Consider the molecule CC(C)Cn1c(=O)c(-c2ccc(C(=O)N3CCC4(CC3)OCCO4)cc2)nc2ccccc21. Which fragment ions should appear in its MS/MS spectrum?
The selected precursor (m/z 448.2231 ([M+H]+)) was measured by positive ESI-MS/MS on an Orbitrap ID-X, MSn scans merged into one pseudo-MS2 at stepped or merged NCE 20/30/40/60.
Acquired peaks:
305.128(100) [C19H17N2O2+]; 221.071(95) [C14H9N2O+]; 448.222(75) [C26H30N3O4+]; 83.049(65) [C5H7O+]; 220.063(56) [C14H8N2O+]; 322.155(24) [C19H20N3O2+]; 193.076(23) [C13H9N2+]; 249.066(21) [C15H9N2O2+]; 192.068(20) [C13H8N2+]; 223.087(18) [C14H11N2O+]; 166.065(14) [C12H8N+]; 205.076(14) [C14H9N2+]; 127.075(10) [C7H11O2+]; 57.070(9) [C4H9+]; 266.092(9); 277.133(8) [C18H17N2O+]; 90.034(8) [C6H4N+]; 349.154(7); 65.038(7) [C5H5+]; 139.054(7).
